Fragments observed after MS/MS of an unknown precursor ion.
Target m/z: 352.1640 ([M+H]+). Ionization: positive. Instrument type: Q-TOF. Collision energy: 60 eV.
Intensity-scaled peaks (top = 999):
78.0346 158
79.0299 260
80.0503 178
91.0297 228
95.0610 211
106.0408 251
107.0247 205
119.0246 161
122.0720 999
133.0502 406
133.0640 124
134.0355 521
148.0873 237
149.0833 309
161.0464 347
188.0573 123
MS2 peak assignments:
161.0464 C7H5N4O+, 149.0833 C7H9N4+, 148.0873 C8H10N3+, 134.0355 C6H4N3O+, 133.0502 C6H5N4+, 122.0720 C6H8N3+, 106.0408 C5H4N3+, 79.0299 C4H3N2+
State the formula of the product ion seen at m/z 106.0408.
C5H4N3+
Neutral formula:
C16H17N9O
Degree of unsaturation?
13
Which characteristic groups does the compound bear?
aniline nitrogen; urea; pyridine; piperazine; pyrimidine
What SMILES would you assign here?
O=C(Nc1cccnc1-n1cncn1)N1CCN(c2ncccn2)CC1
